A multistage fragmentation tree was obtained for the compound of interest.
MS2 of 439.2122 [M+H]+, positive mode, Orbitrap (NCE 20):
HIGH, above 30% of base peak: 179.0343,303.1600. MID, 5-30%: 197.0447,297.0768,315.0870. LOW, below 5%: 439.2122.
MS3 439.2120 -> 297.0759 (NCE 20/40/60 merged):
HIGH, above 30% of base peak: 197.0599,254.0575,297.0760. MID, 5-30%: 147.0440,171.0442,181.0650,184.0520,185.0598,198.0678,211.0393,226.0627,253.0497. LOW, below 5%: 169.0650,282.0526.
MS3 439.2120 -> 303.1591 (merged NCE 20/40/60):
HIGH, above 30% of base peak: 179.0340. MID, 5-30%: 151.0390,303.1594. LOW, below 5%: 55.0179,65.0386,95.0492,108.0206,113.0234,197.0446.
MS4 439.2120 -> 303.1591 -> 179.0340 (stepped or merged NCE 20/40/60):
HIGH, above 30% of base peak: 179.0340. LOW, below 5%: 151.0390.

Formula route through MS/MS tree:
C26H31O6+ -(C9H18O)-> C17H13O5+
C26H31O6+ -(C8H8O2)-> C18H23O4+ -(C9H16)-> C9H7O4+
Formula: C26H30O6
Class: Flavonoids / Flavans
Np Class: Shikimates and Phenylpropanoids > Flavonoids
Smiles: C=C(C)C(CC=C(C)C)Cc1c(O)cc(OC)c2c1OC(c1ccc(O)cc1O)CC2=O
Name: Kurarinone
Reported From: Sophora flavescens, Megaselia flavescens, Sophora alopecuroides
